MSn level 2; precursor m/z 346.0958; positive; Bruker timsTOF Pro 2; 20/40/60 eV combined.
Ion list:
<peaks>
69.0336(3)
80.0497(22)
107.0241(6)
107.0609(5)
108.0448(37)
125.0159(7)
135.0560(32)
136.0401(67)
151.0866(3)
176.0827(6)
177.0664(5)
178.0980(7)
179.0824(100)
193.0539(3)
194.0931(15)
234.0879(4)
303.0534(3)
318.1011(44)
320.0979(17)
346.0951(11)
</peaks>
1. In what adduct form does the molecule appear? [M+H]+
2. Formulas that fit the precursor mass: C17H16ClN3O3 (+1.5 ppm), C14H20Cl2F3NO (+3.2 ppm), C11H23NO7S2 (-8.9 ppm); 85 CHNOPSFCl formulas within 10 ppm
3. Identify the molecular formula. C17H16ClN3O3
4. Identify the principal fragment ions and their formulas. 318.1011 C16H17ClN3O2+; 179.0824 C9H11N2O2+; 136.0401 C7H6NO2+; 135.0560 C7H7N2O+; 108.0448 C6H6NO+
5. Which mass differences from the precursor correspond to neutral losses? CO (carbon monoxide) to 318.1011
6. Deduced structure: O=C1NCCN(C(=O)c2ncoc2C2CC2)C1c1ccccc1Cl
